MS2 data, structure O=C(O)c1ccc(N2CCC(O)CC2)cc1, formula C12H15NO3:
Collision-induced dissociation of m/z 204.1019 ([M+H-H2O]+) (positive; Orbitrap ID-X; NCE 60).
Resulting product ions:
<peaks>
<peak mz="55.054" intensity="80" annotation="C4H7+"/>
<peak mz="65.038" intensity="90" annotation="C5H5+"/>
<peak mz="91.054" intensity="25"/>
<peak mz="117.057" intensity="52" annotation="C8H7N+"/>
<peak mz="118.065" intensity="28" annotation="C8H8N+"/>
<peak mz="130.065" intensity="42" annotation="C9H8N+"/>
<peak mz="148.039" intensity="100" annotation="C8H6NO2+"/>
</peaks>
